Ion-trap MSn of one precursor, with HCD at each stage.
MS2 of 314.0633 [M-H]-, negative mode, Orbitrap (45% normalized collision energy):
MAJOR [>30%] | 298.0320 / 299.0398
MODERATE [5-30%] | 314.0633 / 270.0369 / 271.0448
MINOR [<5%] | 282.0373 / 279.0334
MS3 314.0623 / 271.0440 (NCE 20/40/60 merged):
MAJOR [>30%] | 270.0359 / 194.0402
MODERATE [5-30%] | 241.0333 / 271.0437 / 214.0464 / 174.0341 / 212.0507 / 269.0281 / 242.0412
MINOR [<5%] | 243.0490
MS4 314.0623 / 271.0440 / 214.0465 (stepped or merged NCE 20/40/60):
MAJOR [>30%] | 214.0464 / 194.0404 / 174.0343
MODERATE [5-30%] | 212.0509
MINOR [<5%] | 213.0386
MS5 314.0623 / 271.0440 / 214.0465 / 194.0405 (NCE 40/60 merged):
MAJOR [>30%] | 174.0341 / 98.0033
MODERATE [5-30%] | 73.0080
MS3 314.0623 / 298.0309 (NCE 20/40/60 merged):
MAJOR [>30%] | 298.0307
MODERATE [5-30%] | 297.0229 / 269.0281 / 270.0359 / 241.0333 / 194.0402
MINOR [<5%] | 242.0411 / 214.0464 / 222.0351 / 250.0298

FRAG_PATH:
C17H10F2NO3-, minus C2H3O gives C15H7F2NO2-
C17H10F2NO3-, minus CH4 gives C16H6F2NO3-
- MolecularFormula: C17H11F2NO3
- Assigned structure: COc1ccc(C(=O)c2c[nH]c3cc(F)c(F)cc3c2=O)cc1
